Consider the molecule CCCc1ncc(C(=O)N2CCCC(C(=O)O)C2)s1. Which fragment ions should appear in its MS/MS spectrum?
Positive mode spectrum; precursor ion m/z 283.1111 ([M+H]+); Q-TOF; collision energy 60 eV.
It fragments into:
{"mass_to_charge": [99.014,126.038,84.081,128.053,112.022,126.001,82.066,83.991,98.006,128.071,106.066,96.998], "rel_int": [100,91,84,55,19,18,16,15,14,10,9,8], "assignment": ["C4H5NS+","C6H8NS+","C5H10N+","C6H10NS+","C5H6NS+","C5H4NOS+","C5H8N+","C3H2NS+","C4H4NS+","C6H10NO2+","C7H8N+","C4H3NS+"]}
Collision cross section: 164.4
